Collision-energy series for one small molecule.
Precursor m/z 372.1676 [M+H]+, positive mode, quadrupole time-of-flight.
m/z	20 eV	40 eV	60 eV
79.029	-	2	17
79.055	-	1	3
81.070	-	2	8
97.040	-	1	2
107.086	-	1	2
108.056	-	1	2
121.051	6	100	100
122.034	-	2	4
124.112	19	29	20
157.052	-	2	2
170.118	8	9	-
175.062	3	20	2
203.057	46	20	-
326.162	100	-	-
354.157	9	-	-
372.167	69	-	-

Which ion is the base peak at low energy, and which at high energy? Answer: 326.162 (C17H20N5O2+) and 121.051 (C5H5N4+), respectively.
Fragments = 326.162 C17H20N5O2+, 203.057 C9H7N4O2+, 175.062 C8H7N4O+, 124.112 C8H14N+, 121.051 C5H5N4+, 79.029 C4H3N2+
Formula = C18H21N5O4
Smiles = N1(C(=O)CCc2nc(-c3ncccn3)no2)C(C(=O)O)CC2CCCCC21
